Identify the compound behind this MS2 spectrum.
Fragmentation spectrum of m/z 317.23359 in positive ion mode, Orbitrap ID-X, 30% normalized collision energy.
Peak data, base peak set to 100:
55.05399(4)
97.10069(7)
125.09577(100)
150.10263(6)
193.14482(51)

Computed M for [M+H]+: 317.23359 - 1.0073 = 316.2263
Candidates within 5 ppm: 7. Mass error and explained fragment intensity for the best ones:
C18H28N4O 0.0 ppm, 100%
C15H29FN4O2 -3.6 ppm, 66%
C17H32O5 +4.2 ppm, 66%
C11H25FN10 +4.9 ppm, 40%
The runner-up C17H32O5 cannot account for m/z 193.14482, which C18H28N4O explains as C10H17N4+.
best_formula=C18H28N4O ppm_error=0.0 rdbe=7
MS2 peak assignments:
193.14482 C10H17N4+, loss of C8H12O
150.10263 C8H12N3+, loss of C10H17NO
125.09577 C8H13O+, loss of C10H16N4
97.10069 C7H13+, loss of C11H16N4O
55.05399 C4H7+, loss of C14H22N4O
Formula C18H28N4O - structure Cc1cc(C)nc(N2CCN(C(=O)C3C(C)(C)C3(C)C)CC2)n1.
